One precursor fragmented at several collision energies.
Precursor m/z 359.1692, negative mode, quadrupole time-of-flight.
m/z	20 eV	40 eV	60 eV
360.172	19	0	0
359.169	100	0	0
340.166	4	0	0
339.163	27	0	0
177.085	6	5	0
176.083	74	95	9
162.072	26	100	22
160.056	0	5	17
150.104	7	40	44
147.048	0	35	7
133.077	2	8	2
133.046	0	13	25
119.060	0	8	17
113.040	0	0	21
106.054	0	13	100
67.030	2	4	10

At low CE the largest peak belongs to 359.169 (C19H21F2N4O-); by high CE, 106.054 (C6H6N2-) is largest.
Question: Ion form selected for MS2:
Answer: [M-H]-
Question: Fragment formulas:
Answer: 339.163 C19H20FN4O-, 176.083 C9H10N3O-, 162.072 C10H9FN-, 160.056 C10H7FN-, 150.104 C8H12N3-, 133.046 C9H6F-, 119.060 C7H7N2-, 113.040 C9H5-
Question: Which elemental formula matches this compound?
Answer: C19H22F2N4O
Question: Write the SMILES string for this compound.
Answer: C1CCCC(c2cn[nH]c2)N1C(=O)NCC1(c2ccc(F)cc2F)CC1
